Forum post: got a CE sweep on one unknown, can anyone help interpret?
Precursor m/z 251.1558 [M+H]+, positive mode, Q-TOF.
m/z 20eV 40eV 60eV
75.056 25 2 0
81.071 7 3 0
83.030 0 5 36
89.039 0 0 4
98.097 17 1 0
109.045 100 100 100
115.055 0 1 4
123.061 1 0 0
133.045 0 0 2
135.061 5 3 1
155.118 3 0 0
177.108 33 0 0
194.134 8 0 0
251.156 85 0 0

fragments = 177.108 C12H14F+, 109.045 C7H6F+, 98.097 C6H12N+, 75.056 C2H7N2O+
formula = C14H19FN2O
smiles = C1CCC(CNC(=O)NC)(c2ccc(F)cc2)C1
